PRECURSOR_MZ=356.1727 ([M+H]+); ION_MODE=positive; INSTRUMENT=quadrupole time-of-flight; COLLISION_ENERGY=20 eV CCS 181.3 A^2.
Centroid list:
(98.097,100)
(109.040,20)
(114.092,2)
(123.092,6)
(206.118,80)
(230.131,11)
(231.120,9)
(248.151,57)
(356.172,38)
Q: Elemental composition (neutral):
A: C18H21N5O3
Q: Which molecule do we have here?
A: 2-(furan-3-yl)-1-{2-[5-(1-methyl-1H-pyrazol-4-yl)-1,2,4-oxadiazol-3-yl]azepan-1-yl}ethan-1-one
Q: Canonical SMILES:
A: Cn1cc(-c2nc(C3CCCCCN3C(=O)Cc3ccoc3)no2)cn1
